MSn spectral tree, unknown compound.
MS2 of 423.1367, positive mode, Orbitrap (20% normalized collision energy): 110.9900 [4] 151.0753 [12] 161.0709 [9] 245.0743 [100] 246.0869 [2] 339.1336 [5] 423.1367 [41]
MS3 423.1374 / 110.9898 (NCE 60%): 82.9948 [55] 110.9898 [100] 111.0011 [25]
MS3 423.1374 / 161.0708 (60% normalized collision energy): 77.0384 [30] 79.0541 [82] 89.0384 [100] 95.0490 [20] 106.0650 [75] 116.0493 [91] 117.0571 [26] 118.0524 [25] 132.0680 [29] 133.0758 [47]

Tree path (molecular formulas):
C23H23N2O4S+, minus C18H20N2O3 gives C5H3OS+
C23H23N2O4S+, minus C14H14O3S gives C9H9N2O+
{"adduct": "[M+H]+", "formula": "C23H22N2O4S", "smiles": "COc1ccc(CC(=O)Nc2ccc3c(c2)N(C(=O)c2cccs2)CC3)cc1OC"}
